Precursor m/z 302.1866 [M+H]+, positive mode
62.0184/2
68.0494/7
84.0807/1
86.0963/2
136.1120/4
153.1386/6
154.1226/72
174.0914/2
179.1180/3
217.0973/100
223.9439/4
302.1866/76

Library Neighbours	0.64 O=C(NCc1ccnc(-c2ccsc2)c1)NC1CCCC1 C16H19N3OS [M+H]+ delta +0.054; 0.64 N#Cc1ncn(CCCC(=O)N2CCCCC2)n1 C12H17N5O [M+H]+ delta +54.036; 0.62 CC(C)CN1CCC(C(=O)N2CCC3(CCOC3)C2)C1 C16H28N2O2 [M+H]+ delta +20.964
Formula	C17H23N3O2
Fragments	217.0973 C12H13N2O2+; 153.1386 C9H17N2+; 68.0494 C4H6N+
Neutral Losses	C5H11N (piperidine) to 217.0973
Smiles	c1cc(OC)ccc1NC(=O)NCC#CCN1CCCCC1
Instrument	Orbitrap ID-X
Collision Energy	20% (normalized)
